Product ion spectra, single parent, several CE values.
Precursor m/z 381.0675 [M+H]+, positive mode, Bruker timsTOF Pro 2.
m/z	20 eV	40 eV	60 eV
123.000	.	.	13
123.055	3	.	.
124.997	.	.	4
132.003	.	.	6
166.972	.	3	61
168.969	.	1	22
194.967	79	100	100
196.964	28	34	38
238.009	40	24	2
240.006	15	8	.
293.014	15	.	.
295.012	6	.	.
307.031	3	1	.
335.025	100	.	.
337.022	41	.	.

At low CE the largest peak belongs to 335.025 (C15H12ClN2O3S+); by high CE, 194.967 (C9H4ClOS+) is largest.
1. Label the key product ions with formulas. 335.025 C15H12ClN2O3S+, 293.014 C13H10ClN2O2S+, 238.009 C11H9ClNOS+, 194.967 C9H4ClOS+, 166.972 C8H4ClS+
2. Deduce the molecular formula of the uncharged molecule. C17H17ClN2O4S
3. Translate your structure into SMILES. CCOC(=O)CC1C(=O)NCCN1C(=O)c1sc2ccccc2c1Cl
4. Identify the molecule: ethyl 2-[1-(3-chloro-1-benzothiophene-2-carbonyl)-3-oxopiperazin-2-yl]acetate
